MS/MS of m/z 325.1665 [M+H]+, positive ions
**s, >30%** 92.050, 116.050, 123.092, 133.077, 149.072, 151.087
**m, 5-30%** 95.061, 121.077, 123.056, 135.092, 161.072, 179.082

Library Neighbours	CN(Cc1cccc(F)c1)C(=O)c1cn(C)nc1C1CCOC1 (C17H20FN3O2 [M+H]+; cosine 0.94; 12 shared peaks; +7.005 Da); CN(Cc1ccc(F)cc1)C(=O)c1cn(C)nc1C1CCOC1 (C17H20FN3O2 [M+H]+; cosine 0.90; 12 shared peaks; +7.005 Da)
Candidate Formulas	C18H20N4O2 (+1.8 ppm), C14H25FO7 (+2.4 ppm), C14H28O6S (-4.4 ppm), C13H21ClN8 (+4.5 ppm); 33 CHNOPSFCl formulas within 10 ppm
Formula	C18H20N4O2
Precursor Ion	C18H21N4O2+
Smiles	c1(C2CCOC2)nn(C)cc1C(=O)N(C)Cc1cccc(C#N)c1
Instrument	Bruker timsTOF Pro 2
Collision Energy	40 eV
Ccs	177.1
